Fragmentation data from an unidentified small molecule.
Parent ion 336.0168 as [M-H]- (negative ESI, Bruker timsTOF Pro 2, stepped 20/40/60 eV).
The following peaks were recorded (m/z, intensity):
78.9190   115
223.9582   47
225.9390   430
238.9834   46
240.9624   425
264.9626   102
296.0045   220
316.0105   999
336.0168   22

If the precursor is [M-H]-, then M = 336.0168 + 1.0073 = 337.0241 Da.
Allowing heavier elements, C11H14BrF2N3O2 fits at +1.0 ppm (RDBE 5).
Reading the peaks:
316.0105 C11H12BrFN3O2-, loss of hydrogen fluoride (FH)
296.0045 C11H11BrN3O2-, loss of F2H2
240.9624 C8H6BrN2O2-, loss of C3H7F2N
223.9582 C8H5BrN2O-, loss of C3H8F2NO
78.9190 Br-, loss of C11H13F2N3O2; bromide
Bond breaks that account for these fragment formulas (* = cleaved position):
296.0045 *C(*)CN(C)C(=O)Nc1cnc(OC)c(Br)c1C
240.9624 *C(=O)Nc1cnc(OC)c(Br)c1C
Identified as COc1ncc(NC(=O)N(C)CC(F)F)c(C)c1Br (molecular formula C11H14BrF2N3O2).
